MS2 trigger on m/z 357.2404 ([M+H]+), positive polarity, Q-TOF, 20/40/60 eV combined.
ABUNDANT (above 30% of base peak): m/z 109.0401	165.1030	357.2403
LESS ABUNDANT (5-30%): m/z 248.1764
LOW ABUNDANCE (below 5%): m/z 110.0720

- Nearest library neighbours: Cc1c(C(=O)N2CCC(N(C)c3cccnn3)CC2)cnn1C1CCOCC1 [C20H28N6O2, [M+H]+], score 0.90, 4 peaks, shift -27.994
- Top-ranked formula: C19H28N6O
- Give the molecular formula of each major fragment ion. 248.1764 C14H22N3O+, 165.1030 C9H13N2O+, 109.0401 C5H5N2O+
- In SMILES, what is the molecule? CCC(C)n1nc(C(=O)N2CCC(N(C)c3cccnn3)CC2)cc1C
